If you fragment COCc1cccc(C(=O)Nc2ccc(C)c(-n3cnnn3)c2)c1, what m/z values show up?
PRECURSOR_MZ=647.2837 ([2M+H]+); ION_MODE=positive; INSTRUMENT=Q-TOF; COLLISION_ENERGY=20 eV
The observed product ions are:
strong (>30%): 324.1455 [C17H18N5O2+]
medium (5-30%): 264.1133 292.1200 [C16H14N5O+] 296.1390
